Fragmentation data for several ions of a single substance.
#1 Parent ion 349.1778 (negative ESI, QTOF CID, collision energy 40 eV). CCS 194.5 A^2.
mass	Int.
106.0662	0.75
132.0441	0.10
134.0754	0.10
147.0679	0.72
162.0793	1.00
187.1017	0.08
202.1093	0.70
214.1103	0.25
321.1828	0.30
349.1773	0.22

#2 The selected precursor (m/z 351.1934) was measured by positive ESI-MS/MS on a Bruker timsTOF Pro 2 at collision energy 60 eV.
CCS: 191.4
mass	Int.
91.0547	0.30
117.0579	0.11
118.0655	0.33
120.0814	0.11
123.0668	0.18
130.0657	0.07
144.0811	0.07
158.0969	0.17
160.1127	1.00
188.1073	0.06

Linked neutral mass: 350.1851 from 349.1778 as [M-H]-, 350.1861 from 351.1934 as [M+H]+
{"formula": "C19H22N6O", "fragments": "from the [M-H]- precursor, 321.1828 C18H21N6-, 202.1093 C10H12N5-, 162.0793 C7H8N5-, 147.0679 C7H7N4-, 106.0662 C7H8N-", "smiles": "CCc1cc(NC2CCCN(c3ccc(C)cc3)C2=O)n2ncnc2n1"}
